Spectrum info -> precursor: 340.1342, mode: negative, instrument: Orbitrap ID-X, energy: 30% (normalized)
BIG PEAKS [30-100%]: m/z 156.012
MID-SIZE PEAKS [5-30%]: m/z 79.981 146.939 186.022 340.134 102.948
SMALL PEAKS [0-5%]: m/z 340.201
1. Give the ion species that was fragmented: [M-H]-
2. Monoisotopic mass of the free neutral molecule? 341.1409
3. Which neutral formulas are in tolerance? C15H23N3O4S (+1.6 ppm), C8H20F5N7S (-1.8 ppm), C17H25Cl2N3 (-3.2 ppm), C14H28ClNO4S (-3.8 ppm), C11H22F2N5O3P (-4.0 ppm); 29 CHNOPSFCl formulas within 5 ppm
4. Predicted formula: C15H23N3O4S
5. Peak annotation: 186.022 C7H8NO3S-, 156.012 C6H6NO2S-, 79.981 H2NO2S-
6. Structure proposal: CCN1CCCC1CNC(=O)c1cc(S(N)(=O)=O)ccc1OC
7. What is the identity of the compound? Levosulpiride
